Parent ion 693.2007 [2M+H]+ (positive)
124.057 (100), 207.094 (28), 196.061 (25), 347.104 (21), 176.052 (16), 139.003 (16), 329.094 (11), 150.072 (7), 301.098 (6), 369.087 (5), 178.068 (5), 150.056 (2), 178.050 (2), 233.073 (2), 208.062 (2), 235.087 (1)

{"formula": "C17H15FN2O5", "smiles": "CN(C(=O)c1ccc(C(=O)O)o1)C1CCN(c2ccccc2F)C1=O", "instrument": "Bruker timsTOF Pro 2", "collision_energy": "60 eV", "ccs": "241.6"}
